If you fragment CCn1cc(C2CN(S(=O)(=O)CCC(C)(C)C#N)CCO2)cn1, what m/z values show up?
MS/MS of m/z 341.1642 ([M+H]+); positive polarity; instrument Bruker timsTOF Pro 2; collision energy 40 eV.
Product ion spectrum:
- above 30% of base peak: 150.103, 181.122
- 5-30%: 97.077, 109.077, 121.077, 123.093, 125.072, 139.088
CCS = 178.0
